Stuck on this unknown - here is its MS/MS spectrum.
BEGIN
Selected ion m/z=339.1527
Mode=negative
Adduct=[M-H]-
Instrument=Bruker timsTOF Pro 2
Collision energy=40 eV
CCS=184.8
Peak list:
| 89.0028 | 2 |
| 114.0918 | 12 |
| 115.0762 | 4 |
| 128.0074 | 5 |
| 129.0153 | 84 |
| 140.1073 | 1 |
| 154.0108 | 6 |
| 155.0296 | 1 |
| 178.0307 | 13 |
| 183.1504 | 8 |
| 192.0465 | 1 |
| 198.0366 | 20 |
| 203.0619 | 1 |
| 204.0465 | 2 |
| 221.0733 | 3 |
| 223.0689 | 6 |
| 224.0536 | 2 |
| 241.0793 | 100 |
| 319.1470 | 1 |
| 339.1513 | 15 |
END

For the [M-H]- case the neutral comes to 339.1527 + 1.0073 = 340.1600 Da.
Accurate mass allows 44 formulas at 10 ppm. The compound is C17H22F2N2O3 (+0.4 ppm, 7 rings plus double bonds).
Top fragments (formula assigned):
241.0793 C11H11F2N2O2-, loss of C6H10O
223.0689 C11H9F2N2O-, loss of C6H12O2
221.0733 C11H10FN2O2-, loss of C6H11FO
183.1504 C10H19N2O-, loss of C7H2F2O2
178.0307 C9H5FNO2-, loss of C8H16FNO
154.0108 C7H2F2NO-, loss of C10H19NO2
129.0153 C6H3F2O-, loss of C11H18N2O2
128.0074 C6H2F2O-, loss of C11H19N2O2
114.0918 C6H12NO-, loss of C11H9F2NO2
The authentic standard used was 1-[4-(2,4-difluoro-6-hydroxybenzoyl)piperazin-1-yl]-4-methylpentan-1-one, C17H22F2N2O3, SMILES CC(C)CCC(=O)N1CCN(C(=O)c2c(O)cc(F)cc2F)CC1.
